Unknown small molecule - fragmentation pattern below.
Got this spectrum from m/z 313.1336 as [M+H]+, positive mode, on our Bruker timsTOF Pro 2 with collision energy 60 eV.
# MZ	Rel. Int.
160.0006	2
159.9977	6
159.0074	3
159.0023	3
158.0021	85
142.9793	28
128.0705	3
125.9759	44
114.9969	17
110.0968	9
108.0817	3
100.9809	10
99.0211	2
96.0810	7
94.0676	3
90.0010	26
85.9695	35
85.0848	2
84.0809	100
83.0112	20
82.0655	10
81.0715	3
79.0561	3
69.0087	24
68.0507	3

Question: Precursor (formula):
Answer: C13H21N4O3S+
Question: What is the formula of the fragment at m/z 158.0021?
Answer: C4H4N3O2S+
Question: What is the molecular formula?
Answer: C13H20N4O3S
Question: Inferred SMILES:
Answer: c1(OC)nnc(NC(=O)N2CCC(OC3CCC3)CC2)s1
